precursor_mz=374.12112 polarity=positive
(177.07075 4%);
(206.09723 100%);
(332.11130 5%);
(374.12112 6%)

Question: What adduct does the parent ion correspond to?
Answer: [M+H]+
Question: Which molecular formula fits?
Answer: C20H20FNO3S
Question: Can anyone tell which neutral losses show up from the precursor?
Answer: C2H2O (ketene) to 332.11130
Question: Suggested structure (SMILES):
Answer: CC(=O)Oc1cc2c(s1)CCN(C(C(=O)C1CC1)c1ccccc1F)C2
Question: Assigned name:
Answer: Prasugrel
Question: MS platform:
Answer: Orbitrap ID-X
Question: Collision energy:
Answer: NCE 20
